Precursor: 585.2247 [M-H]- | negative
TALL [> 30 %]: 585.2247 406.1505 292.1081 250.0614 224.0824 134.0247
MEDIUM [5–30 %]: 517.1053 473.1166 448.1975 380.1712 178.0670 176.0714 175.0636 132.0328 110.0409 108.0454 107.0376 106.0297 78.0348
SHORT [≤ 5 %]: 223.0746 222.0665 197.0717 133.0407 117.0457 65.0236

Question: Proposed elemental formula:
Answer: C31H31FN6O5
Question: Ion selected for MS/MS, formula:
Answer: C31H30FN6O5-
Question: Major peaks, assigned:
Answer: 406.1505 C21H20N5O4-, 292.1081 C17H14N3O2-, 250.0614 C14H8N3O2-, 224.0824 C13H10N3O-, 134.0247 C7H4NO2-
Question: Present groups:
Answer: amide, tertiary amine, benzene ring, pyridine, morpholine, aryl fluoride
Question: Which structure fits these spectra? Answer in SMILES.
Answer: O=C(NCCN1CCOCC1)c1cc2c(Oc3ccc(NC(=O)C4(C(=O)Nc5ccc(F)cc5)CC4)cc3)ccnc2[nH]1
Question: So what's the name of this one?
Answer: Tyrosine kinase inhibitor
Question: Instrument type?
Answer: Orbitrap ID-X, MSn scans merged into one pseudo-MS2
Question: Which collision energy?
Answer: merged NCE 20/40/45/60
